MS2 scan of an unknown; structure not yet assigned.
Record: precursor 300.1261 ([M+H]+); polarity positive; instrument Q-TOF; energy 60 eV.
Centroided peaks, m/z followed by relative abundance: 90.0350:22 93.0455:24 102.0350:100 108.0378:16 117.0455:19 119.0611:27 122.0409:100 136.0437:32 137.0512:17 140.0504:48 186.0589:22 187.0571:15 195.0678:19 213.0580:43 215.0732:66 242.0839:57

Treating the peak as [M+H]+ leaves a neutral of 300.1261 - 1.0073 = 299.1188 Da.
Mass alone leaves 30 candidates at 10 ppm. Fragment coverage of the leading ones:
C14H21NO4S -1.0 ppm, 67%
C15H14FN5O +2.0 ppm, 100%
C18H13N5 +5.8 ppm, 68%
C10H17N7O2S +8.0 ppm, 87%
Most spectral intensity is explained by C15H14FN5O; it sits at +2.0 ppm with RDBE 11.
Assign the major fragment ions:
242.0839 C12H9FN5+, loss of C3H6O
215.0732 C11H8FN4+, loss of C4H7NO
213.0580 C11H6FN4+, loss of C4H9NO
The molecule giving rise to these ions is OCC1CN(c2ccc3nnc(-c4ccccc4F)n3n2)C1 (C15H14FN5O).
